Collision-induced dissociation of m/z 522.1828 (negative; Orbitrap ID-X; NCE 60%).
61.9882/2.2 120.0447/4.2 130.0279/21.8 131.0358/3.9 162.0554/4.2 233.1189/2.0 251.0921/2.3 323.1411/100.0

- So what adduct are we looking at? [M+Cl]-
- Molecular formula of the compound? C26H26FN7O2
- Precursor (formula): C26H26ClFN7O2-
- Substance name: Avitinib
- Which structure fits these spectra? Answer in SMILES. C=CC(=O)Nc1cccc(Oc2nc(Nc3ccc(N4CCN(C)CC4)c(F)c3)nc3[nH]ccc23)c1
